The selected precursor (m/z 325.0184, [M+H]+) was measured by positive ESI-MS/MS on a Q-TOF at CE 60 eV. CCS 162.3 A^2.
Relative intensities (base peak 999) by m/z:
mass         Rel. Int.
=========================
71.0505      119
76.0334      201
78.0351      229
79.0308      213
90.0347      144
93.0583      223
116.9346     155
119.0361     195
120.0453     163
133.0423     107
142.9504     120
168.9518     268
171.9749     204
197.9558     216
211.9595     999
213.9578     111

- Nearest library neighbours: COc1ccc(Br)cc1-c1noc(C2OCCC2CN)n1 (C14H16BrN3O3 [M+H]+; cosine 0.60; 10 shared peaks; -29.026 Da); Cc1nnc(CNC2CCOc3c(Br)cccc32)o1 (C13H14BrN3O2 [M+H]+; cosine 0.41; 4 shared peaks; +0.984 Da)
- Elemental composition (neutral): C13H13BrN2O3
- Ion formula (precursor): C13H14BrN2O3+
- Write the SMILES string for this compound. COc1ccc(Br)cc1-c1noc(C2CCOC2)n1
